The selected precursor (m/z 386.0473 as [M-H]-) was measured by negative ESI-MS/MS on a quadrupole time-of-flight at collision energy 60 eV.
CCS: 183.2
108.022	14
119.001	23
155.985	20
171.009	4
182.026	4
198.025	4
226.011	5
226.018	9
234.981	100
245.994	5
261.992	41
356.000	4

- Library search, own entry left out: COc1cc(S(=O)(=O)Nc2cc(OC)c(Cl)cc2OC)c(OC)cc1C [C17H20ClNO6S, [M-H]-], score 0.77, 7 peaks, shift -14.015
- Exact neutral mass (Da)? 387.0543
- Candidate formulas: C16H18ClNO6S (+0.6 ppm), C13H19ClFNO7S (-2.3 ppm), C13H17F3NO5PS (+7.4 ppm); 186 CHNOPSFCl formulas within 10 ppm
- Empirical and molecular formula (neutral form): C16H18ClNO6S
- SMILES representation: COc1ccc(OC)c(S(=O)(=O)Nc2cc(OC)c(Cl)cc2OC)c1
